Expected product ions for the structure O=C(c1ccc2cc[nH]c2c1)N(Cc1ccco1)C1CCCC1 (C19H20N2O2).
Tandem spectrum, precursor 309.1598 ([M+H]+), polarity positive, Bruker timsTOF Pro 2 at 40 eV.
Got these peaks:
 Product m/z    INTENSITY
-------------------------
      81.035           76
     116.050           24
     130.066            4
     143.061            4
     144.045          100
     168.081            3
     173.072            3
CCS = 174.1
